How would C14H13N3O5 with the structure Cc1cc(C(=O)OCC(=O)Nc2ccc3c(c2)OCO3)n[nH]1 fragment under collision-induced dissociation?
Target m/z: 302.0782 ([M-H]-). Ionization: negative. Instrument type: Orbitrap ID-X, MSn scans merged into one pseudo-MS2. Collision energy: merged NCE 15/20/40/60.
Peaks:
s [>30%] at m/z 81.0455 [C4H5N2-] 125.0350 [C5H5N2O2-] 244.0722 [C12H10N3O3-].
m [5-30%] at m/z 107.0377 [C6H5NO-] 108.0455 [C6H6NO-] 134.0248 [C7H4NO2-] 139.0509 [C6H7N2O2-] 214.0621 [C11H8N3O2-].
